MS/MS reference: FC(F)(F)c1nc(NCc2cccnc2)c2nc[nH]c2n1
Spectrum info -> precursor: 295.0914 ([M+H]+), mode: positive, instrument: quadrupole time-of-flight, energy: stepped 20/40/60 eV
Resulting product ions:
intense	92.0498 [C6H6N+]	295.0918 [C12H10F3N6+]
moderate	93.0572	275.0848 [C12H9F2N6+]
faint	65.0386	80.0493 [C5H6N+]	156.0558	183.0668	196.0434 [C7H4F2N5+]	216.0491 [C7H5F3N5+]	255.0792 [C12H8FN6+]	278.0649 [C12H7F3N5+]
Ion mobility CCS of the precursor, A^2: 161.4
